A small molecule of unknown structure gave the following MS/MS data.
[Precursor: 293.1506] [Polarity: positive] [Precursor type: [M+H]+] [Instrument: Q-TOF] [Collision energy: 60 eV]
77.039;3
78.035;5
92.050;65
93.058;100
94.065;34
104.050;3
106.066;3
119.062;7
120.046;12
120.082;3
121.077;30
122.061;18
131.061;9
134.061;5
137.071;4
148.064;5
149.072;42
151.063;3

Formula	C15H20N2O4
Smiles	Cc1ccc(C(=O)NCC(C(=O)O)C2CCOCC2)cn1
Name	3-[(6-methylpyridin-3-yl)formamido]-2-(oxan-4-yl)propanoic acid
